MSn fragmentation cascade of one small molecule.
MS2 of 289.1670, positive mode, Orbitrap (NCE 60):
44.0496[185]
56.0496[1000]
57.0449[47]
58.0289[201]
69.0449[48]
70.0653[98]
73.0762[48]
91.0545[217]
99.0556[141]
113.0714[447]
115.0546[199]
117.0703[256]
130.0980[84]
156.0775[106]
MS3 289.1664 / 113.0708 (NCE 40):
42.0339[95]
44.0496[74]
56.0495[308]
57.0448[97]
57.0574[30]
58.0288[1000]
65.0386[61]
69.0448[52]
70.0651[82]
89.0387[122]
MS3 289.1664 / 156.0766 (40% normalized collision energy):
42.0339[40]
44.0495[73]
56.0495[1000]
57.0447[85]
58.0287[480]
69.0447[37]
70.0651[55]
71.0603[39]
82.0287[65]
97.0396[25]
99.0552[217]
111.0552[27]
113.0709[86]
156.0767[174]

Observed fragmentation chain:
C15H21N4O2+, minus C10H12N2O gives C5H9N2O+
C15H21N4O2+, minus C9H11N gives C6H10N3O2+
Q: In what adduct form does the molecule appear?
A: [M+H]+
Q: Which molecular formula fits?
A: C15H20N4O2
Q: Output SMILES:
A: CNC(=O)NC1CN(C(=O)NC2CC2c2ccccc2)C1
